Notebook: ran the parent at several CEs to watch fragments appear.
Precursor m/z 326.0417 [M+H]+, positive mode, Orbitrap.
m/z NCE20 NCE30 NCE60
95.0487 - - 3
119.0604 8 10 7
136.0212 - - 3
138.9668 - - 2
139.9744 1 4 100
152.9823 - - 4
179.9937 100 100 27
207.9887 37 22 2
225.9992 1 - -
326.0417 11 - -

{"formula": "C16H11N3OS2", "smiles": "c1ccc(-c2noc(Cc3nc(-c4cccs4)cs3)n2)cc1"}
